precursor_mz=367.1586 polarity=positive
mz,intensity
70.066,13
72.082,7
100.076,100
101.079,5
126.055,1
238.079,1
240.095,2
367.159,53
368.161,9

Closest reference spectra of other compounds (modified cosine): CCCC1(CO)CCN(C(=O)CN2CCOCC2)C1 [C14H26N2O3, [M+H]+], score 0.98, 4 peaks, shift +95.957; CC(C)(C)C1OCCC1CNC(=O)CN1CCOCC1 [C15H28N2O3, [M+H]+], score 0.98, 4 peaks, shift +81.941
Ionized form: [M+H]+
Neutral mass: 366.1503
Which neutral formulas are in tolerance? C17H20F2N4O3 (+2.7 ppm), C10H17F3N10O2 (+6.9 ppm), C11H25ClF2N4O5 (+8.7 ppm); 81 CHNOPSFCl formulas within 10 ppm
Give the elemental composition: C17H20F2N4O3
Which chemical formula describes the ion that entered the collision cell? C17H21F2N4O3+
Which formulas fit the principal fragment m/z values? 100.076 C5H10NO+; 72.082 C4H10N+; 70.066 C4H8N+
Identify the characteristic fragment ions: 100.076 = methylene-morpholinium
Note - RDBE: 9
Which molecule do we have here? 2-{3-[3,5-difluoro-4-(morpholin-4-yl)phenyl]-1,2,4-oxadiazol-5-yl}-4-methylmorpholine
Compound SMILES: CN1CCOC(c2nc(-c3cc(F)c(N4CCOCC4)c(F)c3)no2)C1
Instrument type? Bruker timsTOF Pro 2
Collision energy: stepped 20/40/60 eV
Collision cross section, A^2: 201.4
